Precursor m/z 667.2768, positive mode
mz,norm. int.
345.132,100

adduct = [2M+Na]+
formula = C18H18N4O2
precursor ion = C36H36N8NaO4+
instrument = Bruker timsTOF Pro 2
collision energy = stepped 20/40/60 eV
ccs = 240.0
